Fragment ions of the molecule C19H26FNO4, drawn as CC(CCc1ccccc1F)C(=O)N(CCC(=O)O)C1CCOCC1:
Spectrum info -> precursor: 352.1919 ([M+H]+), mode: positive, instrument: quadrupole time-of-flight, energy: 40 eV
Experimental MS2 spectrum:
**+++ (above 30% of base peak)** 109.046 [C7H6F+]
**++ (5-30%)** 114.092 [C6H12NO+], 174.113 [C8H16NO3+]
**+ (below 5%)** 102.056 [C4H8NO2+], 151.092 [C10H12F+]
